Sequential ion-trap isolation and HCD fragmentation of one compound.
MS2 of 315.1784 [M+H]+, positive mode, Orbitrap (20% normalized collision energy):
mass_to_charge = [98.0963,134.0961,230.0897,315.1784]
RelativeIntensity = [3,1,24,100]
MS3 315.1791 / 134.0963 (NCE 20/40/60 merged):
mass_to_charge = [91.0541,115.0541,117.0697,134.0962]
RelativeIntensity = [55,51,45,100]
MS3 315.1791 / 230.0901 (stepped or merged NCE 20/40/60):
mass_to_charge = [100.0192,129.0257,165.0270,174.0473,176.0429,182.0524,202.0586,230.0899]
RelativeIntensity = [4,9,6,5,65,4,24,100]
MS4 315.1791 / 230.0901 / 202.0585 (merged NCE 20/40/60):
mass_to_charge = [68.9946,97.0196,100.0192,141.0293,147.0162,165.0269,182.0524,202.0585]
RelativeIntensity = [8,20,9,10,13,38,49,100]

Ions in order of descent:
C15H22F3N4+, minus C6H10F3N3 gives C9H12N+
C15H22F3N4+, minus C5H11N gives C10H11F3N3+, minus C2H4 gives C8H7F3N3+
formula: C15H21F3N4
smiles: FC(F)(F)c1ccnc(N2CCC(N3CCCCC3)CC2)n1
name: 1'-[4-(trifluoromethyl)pyrimidin-2-yl]-1,4'-bipiperidine
